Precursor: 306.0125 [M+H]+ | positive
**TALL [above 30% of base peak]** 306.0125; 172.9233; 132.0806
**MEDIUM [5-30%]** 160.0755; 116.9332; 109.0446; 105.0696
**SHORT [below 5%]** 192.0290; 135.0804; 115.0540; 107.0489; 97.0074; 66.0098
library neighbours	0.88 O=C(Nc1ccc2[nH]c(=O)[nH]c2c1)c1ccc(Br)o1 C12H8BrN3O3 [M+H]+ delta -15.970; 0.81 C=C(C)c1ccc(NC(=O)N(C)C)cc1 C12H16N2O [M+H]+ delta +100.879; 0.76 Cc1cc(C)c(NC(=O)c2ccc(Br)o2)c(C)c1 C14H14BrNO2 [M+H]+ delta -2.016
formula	C14H12BrNO2
smiles	O=C(Nc1ccc2c(c1)CCC2)c1ccc(Br)o1
instrument	Orbitrap ID-X
collision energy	merged NCE 20/45/60
